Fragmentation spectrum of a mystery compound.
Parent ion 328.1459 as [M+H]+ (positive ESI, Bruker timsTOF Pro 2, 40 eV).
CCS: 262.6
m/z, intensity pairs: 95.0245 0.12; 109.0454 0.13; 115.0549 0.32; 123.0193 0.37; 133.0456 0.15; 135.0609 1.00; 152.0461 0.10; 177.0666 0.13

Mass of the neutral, [M+H]+ basis: 328.1459 - 1.0073 = 327.1386 Da
40 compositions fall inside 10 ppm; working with C18H18FN3O2 (+1.0 ppm; RDBE 11).
Sub-formulas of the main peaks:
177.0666 C9H9N2O2+, loss of C9H10FN
135.0609 C9H8F+, loss of C9H11N3O2
133.0456 C9H6F+, loss of C9H13N3O2
123.0193 C5H3N2O2+, loss of C13H16FN
109.0454 C7H6F+, loss of C11H13N3O2; fluorobenzyl
Final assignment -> 2-(cyclopropylmethoxy)-5-[2-(2-fluorophenyl)azetidine-1-carbonyl]pyrazine, C18H18FN3O2, Fc1ccccc1C1CCN1C(=O)c1cnc(OCC2CC2)cn1
